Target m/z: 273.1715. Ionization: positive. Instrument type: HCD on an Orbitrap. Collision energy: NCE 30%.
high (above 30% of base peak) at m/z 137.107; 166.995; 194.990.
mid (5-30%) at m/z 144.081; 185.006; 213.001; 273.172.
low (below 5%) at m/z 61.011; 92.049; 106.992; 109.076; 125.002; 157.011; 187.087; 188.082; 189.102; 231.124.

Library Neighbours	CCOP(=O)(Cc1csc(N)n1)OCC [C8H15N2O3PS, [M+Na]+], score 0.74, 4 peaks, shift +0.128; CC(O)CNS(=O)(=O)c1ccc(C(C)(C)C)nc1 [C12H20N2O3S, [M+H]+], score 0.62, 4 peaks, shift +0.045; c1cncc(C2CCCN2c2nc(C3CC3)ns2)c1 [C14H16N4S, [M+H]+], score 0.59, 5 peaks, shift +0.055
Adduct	[M+H]+
Neutral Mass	272.1637
Formula	C15H20N4O
Precursor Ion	C15H21N4O+
